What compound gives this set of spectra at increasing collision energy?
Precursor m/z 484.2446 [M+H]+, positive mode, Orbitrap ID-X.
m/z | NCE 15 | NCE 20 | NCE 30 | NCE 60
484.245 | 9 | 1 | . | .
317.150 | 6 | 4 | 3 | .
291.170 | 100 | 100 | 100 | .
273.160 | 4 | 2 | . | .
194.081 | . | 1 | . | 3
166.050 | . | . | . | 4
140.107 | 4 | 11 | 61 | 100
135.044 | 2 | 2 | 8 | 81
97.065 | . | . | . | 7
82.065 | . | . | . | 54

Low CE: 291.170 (C16H23N2O3+) most intense. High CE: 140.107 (C8H14NO+) most intense.
fragments	291.170 C16H23N2O3+; 140.107 C8H14NO+; 135.044 C8H7O2+; 82.065 C5H8N+
formula	C26H33N3O6
smiles	CCOC(=O)c1c(C)[nH]c(C(=O)N2CCC(C(C)C(=O)NCc3ccc4c(c3)OCO4)CC2)c1C
